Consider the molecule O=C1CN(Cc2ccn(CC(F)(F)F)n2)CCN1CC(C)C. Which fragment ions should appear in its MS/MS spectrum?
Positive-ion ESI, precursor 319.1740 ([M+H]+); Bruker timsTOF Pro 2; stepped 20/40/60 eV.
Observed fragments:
**major, 30-100%** 163.048 [C6H6F3N2+], 291.180 [C13H22F3N4+], 319.175 [C14H22F3N4O+]
**moderate, 5-30%** 220.107 [C9H13F3N3+], 100.113 [C6H14N+], 110.022, 206.091 [C8H11F3N3+], 94.053, 198.052
**minor, 0-5%** 128.131 [C7H16N2+], 170.057, 114.128 [C7H16N+], 83.011 [C2H2F3+], 93.045, 192.075 [C7H9F3N3+], 85.077 [C4H9N2+]
